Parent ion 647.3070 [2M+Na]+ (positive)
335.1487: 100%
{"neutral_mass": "312.1586", "formula": "C17H20N4O2", "fragments": "335.1487 C17H20N4NaO2+", "instrument": "Bruker timsTOF Pro 2", "collision_energy": "20 eV", "ccs": "242.2"}
